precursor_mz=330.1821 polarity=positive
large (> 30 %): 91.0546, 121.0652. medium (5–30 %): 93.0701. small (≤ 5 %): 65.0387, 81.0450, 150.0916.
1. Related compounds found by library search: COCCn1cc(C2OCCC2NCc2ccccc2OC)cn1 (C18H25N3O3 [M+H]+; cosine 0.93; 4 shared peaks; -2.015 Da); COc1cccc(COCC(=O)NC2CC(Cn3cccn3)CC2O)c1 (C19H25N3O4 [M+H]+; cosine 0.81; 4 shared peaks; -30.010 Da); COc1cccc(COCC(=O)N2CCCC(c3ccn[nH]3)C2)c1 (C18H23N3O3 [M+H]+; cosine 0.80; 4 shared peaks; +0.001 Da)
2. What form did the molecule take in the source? [M+H]+
3. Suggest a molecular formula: C18H23N3O3
4. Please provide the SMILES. COc1ccccc1CN(C)C(=O)C1CCCOC1c1cn[nH]c1
5. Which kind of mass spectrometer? Bruker timsTOF Pro 2
6. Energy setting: 40 eV
7. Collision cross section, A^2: 174.6
